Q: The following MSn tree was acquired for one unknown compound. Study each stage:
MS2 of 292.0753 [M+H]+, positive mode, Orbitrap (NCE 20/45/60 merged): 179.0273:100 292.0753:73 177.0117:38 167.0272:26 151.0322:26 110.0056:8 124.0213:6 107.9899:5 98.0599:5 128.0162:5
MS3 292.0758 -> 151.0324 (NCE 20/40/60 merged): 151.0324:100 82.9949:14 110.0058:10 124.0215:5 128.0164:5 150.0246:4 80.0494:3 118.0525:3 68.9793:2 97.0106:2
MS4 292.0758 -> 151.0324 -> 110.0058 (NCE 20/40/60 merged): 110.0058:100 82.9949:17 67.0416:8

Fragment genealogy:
C13H14N3O3S+ -(C6H7NO3)-> C7H7N2S+ -(C2H3N)-> C5H4NS+
{"formula": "C13H13N3O3S", "smiles": "Cc1nsc2ncc(C(=O)N3CCC(C(=O)O)C3)cc12"}
